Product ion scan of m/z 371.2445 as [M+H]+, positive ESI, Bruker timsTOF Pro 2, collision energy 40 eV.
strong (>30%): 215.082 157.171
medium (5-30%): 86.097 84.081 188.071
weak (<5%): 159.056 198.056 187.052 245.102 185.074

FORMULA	C21H30N4O2
FRAGMENTS	215.082 C12H11N2O2+; 157.171 C9H21N2+; 86.097 C5H12N+
RDBE	9
GROUPS	tertiary amine; benzene ring; pyrrolidine; pyrazole
SMILES	CCN(CC)CC1CCN(Cc2c[nH]nc2-c2ccc3c(c2)OCCO3)C1
